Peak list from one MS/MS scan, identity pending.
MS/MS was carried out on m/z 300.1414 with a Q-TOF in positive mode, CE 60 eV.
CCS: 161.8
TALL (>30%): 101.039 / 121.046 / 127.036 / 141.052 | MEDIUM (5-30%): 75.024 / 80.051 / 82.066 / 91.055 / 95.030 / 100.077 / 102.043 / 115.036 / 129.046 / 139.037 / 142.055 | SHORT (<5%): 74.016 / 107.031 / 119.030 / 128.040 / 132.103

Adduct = [M+H]+
Precursor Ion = C15H20F2NO3+
Formula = C15H19F2NO3
Rdbe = 6
Groups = amide; alcohol; methoxy; benzene ring; pyrrolidine; aryl fluoride
Smiles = COC1CC(CO)N(C(=O)CCc2cccc(F)c2F)C1
Name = 3-(2,3-difluorophenyl)-1-[(2S,4R)-2-(hydroxymethyl)-4-methoxypyrrolidin-1-yl]propan-1-one
